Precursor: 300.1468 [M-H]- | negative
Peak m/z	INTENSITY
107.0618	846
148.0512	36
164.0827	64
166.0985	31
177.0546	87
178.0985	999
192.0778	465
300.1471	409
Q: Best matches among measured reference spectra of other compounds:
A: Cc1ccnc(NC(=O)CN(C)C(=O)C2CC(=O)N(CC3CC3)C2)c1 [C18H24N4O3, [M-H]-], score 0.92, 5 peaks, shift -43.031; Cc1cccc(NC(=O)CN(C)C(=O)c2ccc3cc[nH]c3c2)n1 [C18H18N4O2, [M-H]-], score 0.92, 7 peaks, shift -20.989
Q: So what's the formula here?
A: C15H19N5O2
Q: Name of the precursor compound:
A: 2-[1-(5-ethyl-1H-pyrazol-4-yl)-N-methylformamido]-N-(4-methylpyridin-2-yl)acetamide
Q: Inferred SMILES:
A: CCc1[nH]ncc1C(=O)N(C)CC(=O)Nc1cc(C)ccn1
Q: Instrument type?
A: Bruker timsTOF Pro 2
Q: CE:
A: 20/40/60 eV combined
Q: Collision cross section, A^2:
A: 179.1
